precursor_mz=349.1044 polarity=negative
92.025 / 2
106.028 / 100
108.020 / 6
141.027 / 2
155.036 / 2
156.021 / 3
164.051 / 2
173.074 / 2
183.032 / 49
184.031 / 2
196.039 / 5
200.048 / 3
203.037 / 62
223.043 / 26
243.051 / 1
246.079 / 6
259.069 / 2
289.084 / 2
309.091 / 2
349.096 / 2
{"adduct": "[M-H]-", "formula": "C15H13F3N6O", "smiles": "FC(F)(F)C1(c2nc(-c3ncc[nH]3)no2)CCN(c2ccccn2)C1", "name": "2-{3-[3-(1H-imidazol-2-yl)-1,2,4-oxadiazol-5-yl]-3-(trifluoromethyl)pyrrolidin-1-yl}pyridine", "instrument": "Bruker timsTOF Pro 2", "collision_energy": "40 eV", "ccs": "184.1"}
